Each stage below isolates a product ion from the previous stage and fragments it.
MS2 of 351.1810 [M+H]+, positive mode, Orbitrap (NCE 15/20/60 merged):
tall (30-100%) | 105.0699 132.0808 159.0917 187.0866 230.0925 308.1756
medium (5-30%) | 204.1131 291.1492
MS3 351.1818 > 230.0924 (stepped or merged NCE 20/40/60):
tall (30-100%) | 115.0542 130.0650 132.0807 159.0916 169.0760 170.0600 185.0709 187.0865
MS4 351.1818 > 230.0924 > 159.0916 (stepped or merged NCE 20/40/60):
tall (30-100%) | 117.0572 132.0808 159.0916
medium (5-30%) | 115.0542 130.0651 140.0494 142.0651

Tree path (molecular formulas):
C20H23N4O2+ -(C8H11N)-> C12H12N3O2+ -(C2HNO2)-> C10H11N2+
{"formula": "C20H22N4O2", "smiles": "CC(NC(=O)C(Cc1c[nH]c2ccccc12)NC(N)=O)c1ccccc1"}
